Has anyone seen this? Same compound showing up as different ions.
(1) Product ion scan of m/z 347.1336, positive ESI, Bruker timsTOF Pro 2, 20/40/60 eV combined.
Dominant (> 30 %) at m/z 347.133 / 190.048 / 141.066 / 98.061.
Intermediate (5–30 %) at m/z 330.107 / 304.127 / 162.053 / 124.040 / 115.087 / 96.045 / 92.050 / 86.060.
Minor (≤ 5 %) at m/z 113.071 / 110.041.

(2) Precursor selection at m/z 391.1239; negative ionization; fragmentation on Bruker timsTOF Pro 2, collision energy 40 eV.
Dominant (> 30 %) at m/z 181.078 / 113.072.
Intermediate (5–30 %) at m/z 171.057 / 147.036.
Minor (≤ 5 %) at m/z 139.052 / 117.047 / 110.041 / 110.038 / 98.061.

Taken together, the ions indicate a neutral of 346.1263 from 347.1336 as [M+H]+, 346.1257 from 391.1239 as [M+HCOO]-.
formula	C14H17F3N4O3
fragments	from the [M+H]+ precursor, 330.107 C14H15F3N3O3+; 190.048 C8H7F3NO+; 115.087 C5H11N2O+; 98.061 C5H8NO+; 92.050 C6H6N+
smiles	NC(=O)C1CCN(C(=O)NCc2cccnc2OCC(F)(F)F)C1
name	N1-{[2-(2,2,2-trifluoroethoxy)pyridin-3-yl]methyl}pyrrolidine-1,3-dicarboxamide
